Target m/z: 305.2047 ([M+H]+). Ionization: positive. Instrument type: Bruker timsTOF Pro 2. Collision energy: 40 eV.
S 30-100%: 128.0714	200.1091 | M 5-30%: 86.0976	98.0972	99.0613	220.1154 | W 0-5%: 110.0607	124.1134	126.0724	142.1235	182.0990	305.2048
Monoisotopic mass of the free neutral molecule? 304.1962
Deduce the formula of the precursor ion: C15H27F2N2O2+
Note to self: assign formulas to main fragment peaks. 220.1154 C10H16F2NO2+; 200.1091 C10H15FNO2+; 128.0714 C6H10NO2+; 99.0613 C6H8F+; 98.0972 C6H12N+
Looking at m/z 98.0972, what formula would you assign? C6H12N+
In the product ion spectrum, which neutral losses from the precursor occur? C5H11N (piperidine) to 220.1154
Molecular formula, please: C15H26F2N2O2
Ring/double-bond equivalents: 3
Contained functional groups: amide, alcohol, tertiary amine, piperidine
Identify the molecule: 4,4-difluoro-N-[1-hydroxy-3-(piperidin-1-yl)propan-2-yl]cyclohexane-1-carboxamide
Canonical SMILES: O=C(NC(CO)CN1CCCCC1)C1CCC(F)(F)CC1
